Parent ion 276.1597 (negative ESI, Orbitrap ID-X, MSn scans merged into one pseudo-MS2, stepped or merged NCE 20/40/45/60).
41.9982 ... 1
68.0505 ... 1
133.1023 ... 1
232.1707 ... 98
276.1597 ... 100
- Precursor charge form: [M-H]-
- Possible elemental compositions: C11H24ClN5O (+0.1 ppm), C10H24N5O2P (+0.8 ppm), C14H25F2NS (-2.2 ppm), C9H20FN7O2 (+2.6 ppm), C16H23NO3 (-2.9 ppm)
- What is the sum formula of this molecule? C16H23NO3
- Assign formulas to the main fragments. 232.1707 C15H22NO-
- Predicted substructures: carboxylic acid; amide; benzene ring
- Compound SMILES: CC(C)C(NC(=O)c1ccc(C(C)(C)C)cc1)C(=O)O
